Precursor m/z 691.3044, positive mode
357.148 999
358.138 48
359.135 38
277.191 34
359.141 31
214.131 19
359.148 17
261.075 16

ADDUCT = [2M+Na]+
FORMULA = C15H22N6OS
SMILES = Cc1cc(C)n(CC2CCCN2CC(=O)Nc2nnc(C)s2)n1
INSTRUMENT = Bruker timsTOF Pro 2
COLLISION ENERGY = 40 eV
CCS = 260.6
